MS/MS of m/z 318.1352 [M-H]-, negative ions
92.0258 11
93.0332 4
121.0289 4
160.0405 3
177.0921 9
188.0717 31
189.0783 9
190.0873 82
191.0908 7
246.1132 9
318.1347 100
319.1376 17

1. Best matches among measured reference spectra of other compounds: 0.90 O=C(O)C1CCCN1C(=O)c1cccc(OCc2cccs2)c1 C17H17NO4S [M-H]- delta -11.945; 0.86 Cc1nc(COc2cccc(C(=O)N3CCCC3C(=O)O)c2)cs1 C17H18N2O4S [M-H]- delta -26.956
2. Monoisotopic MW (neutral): 319.1420
3. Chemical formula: C17H21NO5
4. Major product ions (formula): 246.1132 C14H16NO3-; 190.0873 C11H12NO2-; 188.0717 C11H10NO2-; 177.0921 C11H13O2-; 121.0289 C7H5O2-; 93.0332 C6H5O-; 92.0258 C6H4O-
5. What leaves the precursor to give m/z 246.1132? C3H4O2
6. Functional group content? carboxylic acid, amide, benzene ring, pyrrolidine
7. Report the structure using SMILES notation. O=C(O)C1CCCN1C(=O)c1cccc(OCC2CCCO2)c1
8. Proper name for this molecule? 1-{3-[(oxolan-2-yl)methoxy]benzoyl}pyrrolidine-2-carboxylic acid
9. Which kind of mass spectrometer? Bruker timsTOF Pro 2
10. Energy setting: 20/40/60 eV combined
11. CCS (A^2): 175.0
